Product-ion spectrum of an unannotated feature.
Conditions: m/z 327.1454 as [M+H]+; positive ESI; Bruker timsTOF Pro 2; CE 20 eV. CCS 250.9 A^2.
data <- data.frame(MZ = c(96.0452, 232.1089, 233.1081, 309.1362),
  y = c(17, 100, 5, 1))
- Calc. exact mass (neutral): 326.1379
- m/z 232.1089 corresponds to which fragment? C12H14N3O2+
- Molecular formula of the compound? C17H18N4O3
- How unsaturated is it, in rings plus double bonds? 11
- Structure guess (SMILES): COC1CC(COc2cccnc2)N(C(=O)c2cc(C#N)c[nH]2)C1
